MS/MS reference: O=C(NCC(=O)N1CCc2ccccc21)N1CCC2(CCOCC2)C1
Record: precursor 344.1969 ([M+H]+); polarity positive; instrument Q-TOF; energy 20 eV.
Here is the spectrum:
{"data": [[168.102,15.4,"C9H14NO2+"],[197.129,7.9,"C10H17N2O2+"],[203.082,4.9,"C11H11N2O2+"],[225.124,100.0,"C11H17N2O3+"]]}
Ion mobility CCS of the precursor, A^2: 189.9
